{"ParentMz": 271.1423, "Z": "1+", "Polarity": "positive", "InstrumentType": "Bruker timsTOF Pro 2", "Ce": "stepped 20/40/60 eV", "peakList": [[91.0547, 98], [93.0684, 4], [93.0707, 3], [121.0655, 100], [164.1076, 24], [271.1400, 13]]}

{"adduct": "[M+Na]+", "neutral_mass": "248.1525", "precursor_ion": "C14H20N2NaO2+", "fragments": "164.1076 C10H14NO+; 121.0655 C8H9O+; 93.0707 C7H9+; 91.0547 C7H7+", "diagnostic_ions": "91.0547 = benzyl/tropylium", "formula": "C14H20N2O2", "groups": "phenol, urea, benzene ring, pyrrolidine", "smiles": "c1cc(O)ccc1CC(C)NC(=O)N1CCCC1"}
